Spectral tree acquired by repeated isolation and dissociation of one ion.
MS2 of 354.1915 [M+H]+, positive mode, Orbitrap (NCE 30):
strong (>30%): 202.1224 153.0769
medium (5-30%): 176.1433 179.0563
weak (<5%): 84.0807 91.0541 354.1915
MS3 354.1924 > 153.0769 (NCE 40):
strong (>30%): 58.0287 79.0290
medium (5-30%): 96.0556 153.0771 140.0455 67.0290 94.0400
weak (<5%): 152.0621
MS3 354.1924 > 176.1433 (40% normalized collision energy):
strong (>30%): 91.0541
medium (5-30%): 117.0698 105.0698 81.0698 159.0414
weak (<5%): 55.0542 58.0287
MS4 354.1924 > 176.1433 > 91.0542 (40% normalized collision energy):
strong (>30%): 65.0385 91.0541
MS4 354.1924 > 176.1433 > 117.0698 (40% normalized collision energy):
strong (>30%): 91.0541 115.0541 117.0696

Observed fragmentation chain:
C19H24N5O2+ -(C13H15NO)-> C6H9N4O+
C19H24N5O2+ -(C7H6N4O2)-> C12H18N+ -(C5H11N)-> C7H7+
C19H24N5O2+ -(C7H6N4O2)-> C12H18N+ -(C3H9N)-> C9H9+
FORMULA	C19H23N5O2
SMILES	c1cccc(CC2(C)CCCN2C(=O)Nc2ccc(C(=O)NC)nn2)c1
